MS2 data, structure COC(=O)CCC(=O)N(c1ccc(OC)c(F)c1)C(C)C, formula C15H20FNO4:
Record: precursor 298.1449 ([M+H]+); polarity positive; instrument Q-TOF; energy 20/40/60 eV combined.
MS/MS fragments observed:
115.0393 <0.45> "C5H7O3+"
140.0512 <0.63> "C7H7FNO+"
142.0669 <0.12> "C7H9FNO+"
178.0671 <0.10> "C10H9FNO+"
184.1141 <0.10> "C10H15FNO+"
196.0778 <0.18> "C10H11FNO2+"
224.0723 <1.00> "C11H11FNO3+"
266.1191 <0.81> "C14H17FNO3+"
Ion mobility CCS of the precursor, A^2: 168.0
